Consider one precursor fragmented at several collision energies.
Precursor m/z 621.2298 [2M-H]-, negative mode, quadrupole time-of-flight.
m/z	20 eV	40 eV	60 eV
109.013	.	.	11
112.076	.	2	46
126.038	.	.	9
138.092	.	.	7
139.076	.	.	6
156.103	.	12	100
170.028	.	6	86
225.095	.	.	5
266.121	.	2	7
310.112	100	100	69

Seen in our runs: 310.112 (C15H20NO4S-) tops the low-energy scan, 156.103 (C8H14NO2-) tops the high-energy scan.
fragments: 310.112 C15H20NO4S-, 170.028 C7H8NO2S-, 156.103 C8H14NO2-, 112.076 C6H10NO-, 109.013 C6H5S-
formula: C15H21NO4S
smiles: CC1CCC(CCC(=O)NC(CC(=O)O)c2cccs2)O1
name: 3-[3-(5-methyloxolan-2-yl)propanamido]-3-(thiophen-2-yl)propanoic acid
